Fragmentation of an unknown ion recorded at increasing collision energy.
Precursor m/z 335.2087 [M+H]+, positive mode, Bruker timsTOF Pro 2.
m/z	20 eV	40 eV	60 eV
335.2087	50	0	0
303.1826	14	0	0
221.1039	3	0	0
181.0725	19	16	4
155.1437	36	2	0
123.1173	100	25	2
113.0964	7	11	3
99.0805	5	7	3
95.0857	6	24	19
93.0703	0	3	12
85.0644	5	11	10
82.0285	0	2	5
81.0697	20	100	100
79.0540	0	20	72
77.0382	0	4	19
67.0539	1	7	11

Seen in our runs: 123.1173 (C9H15+) tops the low-energy scan, 81.0697 (C6H9+) tops the high-energy scan.
FORMULA: C17H26N4O3
SMILES: CCC1(CC)C(Nc2c(C#N)c(=O)n(C)c(=O)n2C)C(C)C1OC
